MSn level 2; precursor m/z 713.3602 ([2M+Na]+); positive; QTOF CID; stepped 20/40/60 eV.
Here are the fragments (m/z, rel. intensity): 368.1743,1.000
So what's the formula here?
C19H24FN3O2
Can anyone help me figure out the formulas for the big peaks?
368.1743 C19H24FN3NaO2+
